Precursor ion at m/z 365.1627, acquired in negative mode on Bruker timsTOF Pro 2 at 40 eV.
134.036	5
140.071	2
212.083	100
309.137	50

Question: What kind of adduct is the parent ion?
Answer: [M-H]-
Question: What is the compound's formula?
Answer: C20H22N4O3
Question: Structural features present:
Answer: amide, benzene ring, pyridine, pyrrolidine
Question: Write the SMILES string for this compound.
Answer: CCC(=O)N1CCC(C(=O)Nc2ccc(NC(=O)c3ccccc3)nc2)C1
